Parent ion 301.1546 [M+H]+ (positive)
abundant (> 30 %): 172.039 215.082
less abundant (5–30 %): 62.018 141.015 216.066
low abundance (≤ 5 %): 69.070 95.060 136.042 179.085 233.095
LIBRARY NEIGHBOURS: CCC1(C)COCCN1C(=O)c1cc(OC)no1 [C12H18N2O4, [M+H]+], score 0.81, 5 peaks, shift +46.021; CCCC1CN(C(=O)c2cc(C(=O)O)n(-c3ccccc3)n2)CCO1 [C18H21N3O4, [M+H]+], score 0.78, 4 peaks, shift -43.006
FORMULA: C17H20N2O3
RDBE: 9
GROUPS: amide, benzene ring, morpholine
SMILES: CCC1(C)COCCN1C(=O)c1ccc(-c2cnco2)cc1
INSTRUMENT: Orbitrap ID-X
COLLISION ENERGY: NCE 30%
